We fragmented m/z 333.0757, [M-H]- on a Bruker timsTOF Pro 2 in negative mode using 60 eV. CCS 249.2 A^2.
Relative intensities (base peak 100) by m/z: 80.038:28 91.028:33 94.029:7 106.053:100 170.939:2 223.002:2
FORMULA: C15H15ClN4O3
SMILES: O=C(O)c1cn[nH]c1C1CCCCN1C(=O)c1ccc(Cl)cn1
